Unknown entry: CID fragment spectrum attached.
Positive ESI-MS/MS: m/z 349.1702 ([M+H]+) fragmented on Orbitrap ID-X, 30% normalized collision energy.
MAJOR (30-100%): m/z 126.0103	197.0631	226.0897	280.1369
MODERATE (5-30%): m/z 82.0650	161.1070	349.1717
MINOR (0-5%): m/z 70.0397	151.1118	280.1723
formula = C17H24N4O2S
groups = sulfonamide; benzene ring; piperidine
smiles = CC(C)(C)c1ccc(S(=O)(=O)N2CCC(n3nccn3)CC2)cc1
